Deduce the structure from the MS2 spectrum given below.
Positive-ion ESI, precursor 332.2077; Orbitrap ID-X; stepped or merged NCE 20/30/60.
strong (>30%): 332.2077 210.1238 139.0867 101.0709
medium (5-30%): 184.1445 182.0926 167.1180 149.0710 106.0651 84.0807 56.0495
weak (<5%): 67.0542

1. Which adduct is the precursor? [M+H]+
2. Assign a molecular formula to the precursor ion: C17H26N5O2+
3. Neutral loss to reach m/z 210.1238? C7H10N2
4. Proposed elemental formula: C17H25N5O2
5. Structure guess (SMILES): c1(C)ncccc1CNC(=O)N1CCC(N2CCCNC2=O)CC1
